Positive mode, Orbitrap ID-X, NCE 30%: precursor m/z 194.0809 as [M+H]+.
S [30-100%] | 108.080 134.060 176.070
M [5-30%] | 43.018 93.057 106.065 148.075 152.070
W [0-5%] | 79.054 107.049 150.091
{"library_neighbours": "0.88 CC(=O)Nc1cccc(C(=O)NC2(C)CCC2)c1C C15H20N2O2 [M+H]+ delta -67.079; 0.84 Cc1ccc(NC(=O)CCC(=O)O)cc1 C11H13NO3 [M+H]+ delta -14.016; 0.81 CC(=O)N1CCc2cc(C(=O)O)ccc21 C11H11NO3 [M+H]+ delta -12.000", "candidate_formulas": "C8H13F2NS (-0.3 ppm), C10H11NO3 (-1.4 ppm), C5H12ClN5O (+3.0 ppm)", "formula": "C10H11NO3", "fragments": "176.070 C10H10NO2+; 148.075 C9H10NO+; 134.060 C8H8NO+; 108.080 C7H10N+; 93.057 C6H7N+", "groups": "carboxylic acid; amide; benzene ring", "smiles": "Cc1c(NC(C)=O)cccc1C(=O)O", "name": "3-ACETAMIDO-2-METHYLBENZOIC ACID"}
